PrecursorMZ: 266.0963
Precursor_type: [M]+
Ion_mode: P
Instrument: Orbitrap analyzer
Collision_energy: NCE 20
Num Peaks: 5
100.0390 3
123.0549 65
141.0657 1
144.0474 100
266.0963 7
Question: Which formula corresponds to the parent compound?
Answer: C12H16N3O2S+
Question: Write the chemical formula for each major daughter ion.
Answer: 144.0474 C6H10NOS+; 123.0549 C6H7N2O+
Question: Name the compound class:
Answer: Pyrimidines and pyrimidine derivatives
Question: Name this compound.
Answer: Oxythiamine
Question: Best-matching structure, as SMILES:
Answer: Cc1ncc(C[n+]2csc(CCO)c2C)c(=O)[nH]1
